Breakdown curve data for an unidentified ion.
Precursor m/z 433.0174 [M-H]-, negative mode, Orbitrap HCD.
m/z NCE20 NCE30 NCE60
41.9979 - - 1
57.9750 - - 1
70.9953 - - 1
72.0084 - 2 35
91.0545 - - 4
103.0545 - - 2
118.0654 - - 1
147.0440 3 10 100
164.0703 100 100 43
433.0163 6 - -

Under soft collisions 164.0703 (C9H10NO2-) leads; under hard collisions 147.0440 (C9H7O2-) leads.
Formula	C20H16Cl2N2O3S
Smiles	O=C(Cc1csc(-c2c(Cl)cccc2Cl)n1)NC(Cc1ccccc1)C(=O)O
